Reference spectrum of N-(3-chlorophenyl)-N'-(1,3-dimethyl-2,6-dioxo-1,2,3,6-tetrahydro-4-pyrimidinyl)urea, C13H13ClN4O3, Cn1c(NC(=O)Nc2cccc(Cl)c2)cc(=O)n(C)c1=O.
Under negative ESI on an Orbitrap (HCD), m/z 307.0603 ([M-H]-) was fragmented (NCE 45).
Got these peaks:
64.006:117|65.998:629|79.029:999|97.040:889|123.019:98|154.061:432|175.006:295|250.038:536
